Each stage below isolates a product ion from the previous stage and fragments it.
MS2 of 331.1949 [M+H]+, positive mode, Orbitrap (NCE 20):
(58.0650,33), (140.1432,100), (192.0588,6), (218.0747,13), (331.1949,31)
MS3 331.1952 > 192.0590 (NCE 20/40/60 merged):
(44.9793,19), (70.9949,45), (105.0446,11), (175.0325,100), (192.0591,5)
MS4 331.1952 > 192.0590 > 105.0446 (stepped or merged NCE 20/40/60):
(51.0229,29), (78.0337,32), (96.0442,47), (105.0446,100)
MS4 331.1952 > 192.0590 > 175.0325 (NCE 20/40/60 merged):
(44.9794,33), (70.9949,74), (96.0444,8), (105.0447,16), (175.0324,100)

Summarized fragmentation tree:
C18H27N4S+ -(C9H17N)-> C9H10N3S+ -(H3N)-> C9H7N2S+
Formula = C18H26N4S
Smiles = CC1(C)CC(NCc2csc(-c3ccccn3)n2)CC(C)(C)N1
Name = 2,2,6,6-tetramethyl-N-{[2-(pyridin-2-yl)-1,3-thiazol-4-yl]methyl}piperidin-4-amine
